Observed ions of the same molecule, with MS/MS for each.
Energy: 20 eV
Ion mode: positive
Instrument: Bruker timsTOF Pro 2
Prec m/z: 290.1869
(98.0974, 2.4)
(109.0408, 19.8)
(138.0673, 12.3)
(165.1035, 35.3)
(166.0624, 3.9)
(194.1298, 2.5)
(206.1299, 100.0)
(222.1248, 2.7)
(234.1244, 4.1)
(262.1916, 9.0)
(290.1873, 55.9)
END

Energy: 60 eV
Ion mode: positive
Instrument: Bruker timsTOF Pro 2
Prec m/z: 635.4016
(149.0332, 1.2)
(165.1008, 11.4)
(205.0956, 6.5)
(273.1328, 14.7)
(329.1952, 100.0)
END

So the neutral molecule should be 306.2062 from 290.1869 as [M+H-NH3]+; 306.2062 from 635.4016 as [2M+Na]+.
So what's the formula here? C16H26N4O2. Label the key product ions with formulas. from the [M+H-NH3]+ precursor, 262.1916 C15H24N3O+, 234.1244 C12H16N3O2+, 206.1299 C11H16N3O+, 165.1035 C9H13N2O+, 109.0408 C5H5N2O+. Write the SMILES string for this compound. Cc1cc(C(=O)N(CC(N)=O)C2CCCC2)nn1C(C)(C)C.
